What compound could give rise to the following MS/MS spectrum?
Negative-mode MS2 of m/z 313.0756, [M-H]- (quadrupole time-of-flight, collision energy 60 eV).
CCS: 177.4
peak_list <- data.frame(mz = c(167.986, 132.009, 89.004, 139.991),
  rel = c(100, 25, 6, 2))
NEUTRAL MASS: 314.0822
PRECURSOR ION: C17H14ClN2O2-
FRAGMENTS: 167.986 C7H3ClNO2-, 132.009 C7H2NO2-, 89.004 C6HO-
FORMULA: C17H15ClN2O2
RDBE: 11
GROUPS: amide, nitrile, benzene ring, aryl chloride
SMILES: CC(C)Oc1ccc(NC(=O)c2ccc(C#N)cc2)cc1Cl
